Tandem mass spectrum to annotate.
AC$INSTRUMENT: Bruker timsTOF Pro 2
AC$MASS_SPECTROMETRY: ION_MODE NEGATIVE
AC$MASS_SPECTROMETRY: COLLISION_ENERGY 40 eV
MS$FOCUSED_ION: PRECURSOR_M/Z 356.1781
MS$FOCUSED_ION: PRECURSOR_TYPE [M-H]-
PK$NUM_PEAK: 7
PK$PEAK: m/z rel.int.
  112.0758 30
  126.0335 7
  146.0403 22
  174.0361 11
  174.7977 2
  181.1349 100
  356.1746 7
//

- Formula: C20H24FN3O2
- Enter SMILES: C1CCC(C(=O)NCC2CC2)CN1C(=O)Cc1c[nH]c2ccc(F)cc12
